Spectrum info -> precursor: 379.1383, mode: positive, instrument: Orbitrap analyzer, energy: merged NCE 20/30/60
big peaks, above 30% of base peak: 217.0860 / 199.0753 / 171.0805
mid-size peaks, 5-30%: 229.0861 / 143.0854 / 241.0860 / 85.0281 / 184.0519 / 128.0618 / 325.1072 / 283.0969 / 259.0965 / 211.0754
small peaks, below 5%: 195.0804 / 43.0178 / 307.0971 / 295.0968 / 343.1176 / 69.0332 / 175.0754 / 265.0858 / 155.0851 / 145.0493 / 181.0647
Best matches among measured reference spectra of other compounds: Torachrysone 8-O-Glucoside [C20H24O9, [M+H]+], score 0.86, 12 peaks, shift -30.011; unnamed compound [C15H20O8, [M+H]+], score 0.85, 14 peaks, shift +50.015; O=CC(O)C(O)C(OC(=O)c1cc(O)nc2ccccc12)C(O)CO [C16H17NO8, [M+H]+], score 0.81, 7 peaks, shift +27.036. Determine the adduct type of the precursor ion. [M+H]+. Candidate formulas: C19H22O8 (-1.2 ppm), C18H17F3N4O2 (+1.8 ppm), C14H19N8O3P (-2.0 ppm), C15H24ClFN4O2S (+4.7 ppm), C21H16F2N4O (+4.8 ppm); 65 CHNOPSFCl formulas within 5 ppm. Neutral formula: C19H22O8. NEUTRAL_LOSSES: C6H10O5 (an anhydrohexose) to 217.0860, C6H12O6 (a hexose) to 199.0753. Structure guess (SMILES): CC(=O)c1c(C)cc2cccc(O)c2c1OC1OC(CO)C(O)C(O)C1O.
